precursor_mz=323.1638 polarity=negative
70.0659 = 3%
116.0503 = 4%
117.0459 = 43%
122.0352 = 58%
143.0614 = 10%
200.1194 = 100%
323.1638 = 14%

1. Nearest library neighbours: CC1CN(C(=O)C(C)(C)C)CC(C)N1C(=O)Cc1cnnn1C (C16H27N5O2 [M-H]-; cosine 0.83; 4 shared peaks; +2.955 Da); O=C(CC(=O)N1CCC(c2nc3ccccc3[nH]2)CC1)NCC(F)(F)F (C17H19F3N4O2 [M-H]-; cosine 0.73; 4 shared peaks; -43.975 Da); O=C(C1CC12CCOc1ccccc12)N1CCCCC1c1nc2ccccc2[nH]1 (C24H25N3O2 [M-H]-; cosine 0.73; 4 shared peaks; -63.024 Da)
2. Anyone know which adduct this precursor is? [M-H]-
3. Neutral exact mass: 324.1699
4. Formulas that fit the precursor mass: C14H29FN2OS2 (+1.7 ppm), C15H29ClO5 (+2.2 ppm), C17H20N6O (+3.8 ppm), C9H24N8O3S (+5.8 ppm); 33 CHNOPSFCl formulas within 10 ppm
5. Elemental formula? C17H20N6O
6. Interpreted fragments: 200.1194 C12H14N3-, 143.0614 C9H7N2-, 122.0352 C5H4N3O-, 117.0459 C7H5N2-, 116.0503 C8H6N-
7. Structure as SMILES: N#Cc1ccccc1N1CCCN(C(=O)NCc2cc[nH]n2)CC1
8. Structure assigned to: 4-(2-cyanophenyl)-N-[(1H-pyrazol-3-yl)methyl]-1,4-diazepane-1-carboxamide
9. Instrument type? Bruker timsTOF Pro 2
10. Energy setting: 20/40/60 eV combined
11. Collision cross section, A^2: 184.4
